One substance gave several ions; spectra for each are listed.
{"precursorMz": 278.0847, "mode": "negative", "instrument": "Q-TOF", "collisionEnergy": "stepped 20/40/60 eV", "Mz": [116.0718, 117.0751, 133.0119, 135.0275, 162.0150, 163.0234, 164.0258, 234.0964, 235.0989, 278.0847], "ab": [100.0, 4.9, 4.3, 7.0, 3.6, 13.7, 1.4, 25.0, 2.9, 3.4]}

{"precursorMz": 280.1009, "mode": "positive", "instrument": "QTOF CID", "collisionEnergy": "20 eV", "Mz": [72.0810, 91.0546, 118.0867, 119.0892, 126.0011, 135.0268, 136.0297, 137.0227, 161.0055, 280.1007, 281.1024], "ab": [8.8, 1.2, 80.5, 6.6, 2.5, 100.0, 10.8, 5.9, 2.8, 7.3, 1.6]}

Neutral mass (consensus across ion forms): 279.0920 from 278.0847 as [M-H]-, 279.0936 from 280.1009 as [M+H]+
Formula:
C14H17NO3S
Interpreted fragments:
from the [M+H]+ precursor, 137.0227 C7H5O3+, 135.0268 C8H7S+, 118.0867 C5H12NO2+, 72.0810 C4H10N+
Structure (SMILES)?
CCCN(CC(=O)O)C(=O)C1CSc2ccccc21
